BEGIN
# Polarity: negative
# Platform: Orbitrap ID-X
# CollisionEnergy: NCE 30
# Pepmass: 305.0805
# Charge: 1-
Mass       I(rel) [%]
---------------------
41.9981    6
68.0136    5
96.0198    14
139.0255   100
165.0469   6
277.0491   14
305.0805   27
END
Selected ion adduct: [M-H]-
Elemental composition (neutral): C14H15ClN4O2
Inferred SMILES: O=C(NCc1n[nH]c(=O)[nH]1)C1(c2cccc(Cl)c2)CCC1
